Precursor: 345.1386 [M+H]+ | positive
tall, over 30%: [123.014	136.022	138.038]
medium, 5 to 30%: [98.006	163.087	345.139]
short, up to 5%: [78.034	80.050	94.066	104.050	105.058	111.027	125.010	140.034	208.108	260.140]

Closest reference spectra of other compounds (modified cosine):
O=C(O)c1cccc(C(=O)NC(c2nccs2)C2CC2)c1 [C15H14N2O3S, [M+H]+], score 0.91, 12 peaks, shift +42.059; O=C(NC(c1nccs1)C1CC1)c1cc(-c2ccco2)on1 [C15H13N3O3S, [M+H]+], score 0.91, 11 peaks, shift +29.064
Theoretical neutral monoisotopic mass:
344.1307
Formulas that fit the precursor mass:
C25H16N2 (-0.1 ppm), C18H26Cl2O2 (+1.0 ppm), C17H20N4O2S (+1.8 ppm), C15H22FN2O4P (+3.5 ppm), C10H25N4O5PS (+8.7 ppm); 72 CHNOPSFCl formulas within 10 ppm
Assigned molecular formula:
C17H20N4O2S
Best-matching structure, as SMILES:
N1(c2ccnc(C(=O)NC(c3nccs3)C3CC3)c2)CCOCC1
Proper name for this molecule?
N-[cyclopropyl(1,3-thiazol-2-yl)methyl]-4-(morpholin-4-yl)pyridine-2-carboxamide
Which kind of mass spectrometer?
Bruker timsTOF Pro 2
Collision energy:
stepped 20/40/60 eV
Collision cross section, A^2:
184.7
